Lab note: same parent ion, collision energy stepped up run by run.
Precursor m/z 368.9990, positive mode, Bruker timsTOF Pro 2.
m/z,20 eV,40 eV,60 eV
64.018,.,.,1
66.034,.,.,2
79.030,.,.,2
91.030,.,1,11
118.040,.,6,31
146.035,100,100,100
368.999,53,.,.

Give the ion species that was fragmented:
[M+H]+
Which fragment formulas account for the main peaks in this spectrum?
146.035 C7H4N3O+, 118.040 C6H4N3+
Q: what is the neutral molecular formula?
C16H9BrN4O2
Structure, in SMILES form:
O=C(Oc1cnc2c(Br)cccc2c1)c1cnn2cccnc12
